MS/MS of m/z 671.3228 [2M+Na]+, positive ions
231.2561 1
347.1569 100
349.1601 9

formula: C14H23F3N2O3
precursor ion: C28H46F6N4NaO6+
instrument: Bruker timsTOF Pro 2
collision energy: 60 eV
ccs: 243.0
